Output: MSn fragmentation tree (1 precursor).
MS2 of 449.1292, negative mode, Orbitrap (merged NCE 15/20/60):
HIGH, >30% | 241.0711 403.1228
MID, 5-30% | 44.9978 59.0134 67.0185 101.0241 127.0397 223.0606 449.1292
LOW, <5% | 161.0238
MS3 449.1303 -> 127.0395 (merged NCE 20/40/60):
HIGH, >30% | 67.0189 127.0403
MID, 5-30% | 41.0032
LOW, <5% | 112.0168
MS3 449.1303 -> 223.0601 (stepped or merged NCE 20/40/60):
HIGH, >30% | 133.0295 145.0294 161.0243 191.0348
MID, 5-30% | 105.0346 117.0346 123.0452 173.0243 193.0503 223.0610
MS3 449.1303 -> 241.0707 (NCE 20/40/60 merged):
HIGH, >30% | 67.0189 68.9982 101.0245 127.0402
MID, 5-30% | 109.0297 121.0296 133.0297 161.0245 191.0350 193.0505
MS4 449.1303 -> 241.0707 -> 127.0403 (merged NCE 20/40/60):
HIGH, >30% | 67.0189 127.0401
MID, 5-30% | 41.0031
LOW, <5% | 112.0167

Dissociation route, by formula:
C18H25O13- -(C12H18O10)-> C6H7O3-
C18H25O13- -(C7H14O8)-> C11H11O5-
C18H25O13- -(C7H12O7)-> C11H13O6- -(C5H6O3)-> C6H7O3-
What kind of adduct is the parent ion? [M+HCOO]-. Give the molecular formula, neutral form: C17H24O11. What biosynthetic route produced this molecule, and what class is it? Terpenoids; Monoterpenoids; Iridoids monoterpenoids. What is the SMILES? COC(=O)C1=COC(OC2OC(CO)C(O)C(O)C2O)C2C1C=CC2(O)CO. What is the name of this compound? Gardenoside.
